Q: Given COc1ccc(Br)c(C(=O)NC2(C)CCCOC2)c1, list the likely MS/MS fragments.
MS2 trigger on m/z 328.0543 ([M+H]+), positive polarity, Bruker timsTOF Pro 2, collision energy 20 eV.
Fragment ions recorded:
TALL [> 30 %]: 212.955 [C8H6BrO2+]	229.982 [C8H9BrNO2+]	328.055 [C14H19BrNO3+]
MEDIUM [5–30 %]: 99.081 [C6H11O+]
SHORT [≤ 5 %]: 186.976 [C7H8BrO+]
Collision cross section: 162.0
